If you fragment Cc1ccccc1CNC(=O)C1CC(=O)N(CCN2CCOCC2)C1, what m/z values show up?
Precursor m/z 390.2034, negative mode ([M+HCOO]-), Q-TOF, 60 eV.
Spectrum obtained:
240.1404  154,
224.1081  146,
202.0886  106 "C12H12NO2-",
174.0557  116,
144.0565  94,
98.0254  999 "C4H4NO2-",
91.0580  122,
82.0299  122 "C4H4NO-"
